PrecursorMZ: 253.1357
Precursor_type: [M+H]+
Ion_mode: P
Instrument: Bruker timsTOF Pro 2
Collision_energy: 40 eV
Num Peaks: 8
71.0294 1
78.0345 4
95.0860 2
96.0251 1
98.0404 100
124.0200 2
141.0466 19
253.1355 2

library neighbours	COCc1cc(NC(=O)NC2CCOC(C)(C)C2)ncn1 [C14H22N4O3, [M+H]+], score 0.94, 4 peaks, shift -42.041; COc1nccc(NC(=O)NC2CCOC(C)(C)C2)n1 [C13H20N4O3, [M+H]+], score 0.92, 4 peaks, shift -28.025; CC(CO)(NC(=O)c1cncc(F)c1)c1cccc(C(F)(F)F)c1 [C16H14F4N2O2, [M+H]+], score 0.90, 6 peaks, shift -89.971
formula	C13H17FN2O2
precursor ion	C13H18FN2O2+
fragments	141.0466 C6H6FN2O+, 98.0404 C5H5FN+
smiles	O=C(NC1CCC(CO)CC1)c1ccncc1F
